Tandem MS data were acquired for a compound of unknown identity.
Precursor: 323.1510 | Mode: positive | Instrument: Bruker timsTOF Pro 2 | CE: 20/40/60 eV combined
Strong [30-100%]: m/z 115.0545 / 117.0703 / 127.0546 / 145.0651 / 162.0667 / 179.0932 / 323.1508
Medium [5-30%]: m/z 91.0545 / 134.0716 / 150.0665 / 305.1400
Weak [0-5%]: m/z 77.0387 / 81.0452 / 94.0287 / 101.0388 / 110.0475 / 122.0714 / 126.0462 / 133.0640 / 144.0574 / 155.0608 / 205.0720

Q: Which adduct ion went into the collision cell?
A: [M+H]+
Q: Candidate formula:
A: C18H18N4O2
Q: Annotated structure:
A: O=C(NCCc1nnc(-c2ccco2)[nH]1)C1CC1c1ccccc1
